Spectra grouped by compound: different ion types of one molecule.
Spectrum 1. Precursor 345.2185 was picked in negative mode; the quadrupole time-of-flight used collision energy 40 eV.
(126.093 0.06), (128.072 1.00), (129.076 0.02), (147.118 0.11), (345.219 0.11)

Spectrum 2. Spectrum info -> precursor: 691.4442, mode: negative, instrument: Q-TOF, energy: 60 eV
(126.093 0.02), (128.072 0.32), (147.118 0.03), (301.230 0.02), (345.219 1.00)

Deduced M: 346.2258 from 345.2185 as [M-H]-; 346.2257 from 691.4442 as [2M-H]-.
Question: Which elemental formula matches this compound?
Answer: C20H30N2O3
Question: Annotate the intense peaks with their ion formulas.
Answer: from the [M-H]- precursor, 147.118 C11H15-, 128.072 C6H10NO2-, 126.093 C7H12NO-
Question: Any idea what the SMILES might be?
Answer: CN(CC(=O)N1CCC(C(=O)O)CC1)Cc1ccc(C(C)(C)C)cc1
